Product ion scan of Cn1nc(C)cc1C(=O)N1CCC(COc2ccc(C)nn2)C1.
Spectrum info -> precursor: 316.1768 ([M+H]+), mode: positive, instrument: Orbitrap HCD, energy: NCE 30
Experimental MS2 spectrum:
W (up to 5%) at m/z 176.1183; 220.1082; 149.1073; 165.1023.
M (5 to 30%) at m/z 206.1289; 316.1770; 152.0818; 177.1024.
S (over 30%) at m/z 123.0552; 141.0658.
